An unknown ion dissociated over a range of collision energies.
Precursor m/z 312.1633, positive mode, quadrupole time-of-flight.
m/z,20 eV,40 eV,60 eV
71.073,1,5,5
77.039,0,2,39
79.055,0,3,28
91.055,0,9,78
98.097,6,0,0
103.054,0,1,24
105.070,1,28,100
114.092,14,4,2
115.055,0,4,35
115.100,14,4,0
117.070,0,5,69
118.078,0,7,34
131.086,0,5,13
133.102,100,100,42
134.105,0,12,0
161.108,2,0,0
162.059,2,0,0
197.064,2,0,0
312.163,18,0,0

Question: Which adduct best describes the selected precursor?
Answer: [M+H]+
Question: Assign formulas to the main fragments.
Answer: 133.102 C10H13+; 131.086 C10H11+; 118.078 C9H10+; 117.070 C9H9+; 115.100 C6H13NO+; 115.055 C9H7+; 114.092 C6H12NO+; 79.055 C6H7+
Question: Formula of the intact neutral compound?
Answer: C16H25NO3S
Question: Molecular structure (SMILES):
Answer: Cc1cc(C)c(C)c(S(=O)(=O)N2CC(C)OC(C)C2)c1C
